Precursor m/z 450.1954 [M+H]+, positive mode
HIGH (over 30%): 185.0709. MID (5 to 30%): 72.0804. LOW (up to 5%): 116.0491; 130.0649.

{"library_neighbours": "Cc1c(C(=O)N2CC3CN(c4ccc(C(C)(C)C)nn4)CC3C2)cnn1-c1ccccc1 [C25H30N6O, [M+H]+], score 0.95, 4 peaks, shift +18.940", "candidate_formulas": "C24H27N5O2S (-0.9 ppm), C13H30ClF2N9O2S (-4.1 ppm), C22H34Cl2FNO3 (-4.1 ppm), C18H31F4NO5S (+4.9 ppm); 85 CHNOPSFCl formulas within 5 ppm", "formula": "C24H27N5O2S", "precursor_ion": "C24H28N5O2S+", "smiles": "c1nn(-c2ccccc2)c(C)c1C(=O)N(CCN(C)C)c1nc2c(OC)ccc(C)c2s1", "instrument": "Orbitrap ID-X", "collision_energy": "NCE 60"}
